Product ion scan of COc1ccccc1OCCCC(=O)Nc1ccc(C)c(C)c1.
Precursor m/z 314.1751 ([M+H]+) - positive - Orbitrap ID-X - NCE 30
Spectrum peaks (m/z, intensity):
Intense (>30%): m/z 95.0487 [C6H7O+]	119.0487 [C8H7O+]	123.0436 [C7H7O2+]	241.0861
Moderate (5-30%): m/z 91.0538 [C7H7+]	121.0644 [C8H9O+]	147.0437 [C9H7O2+]	259.0967
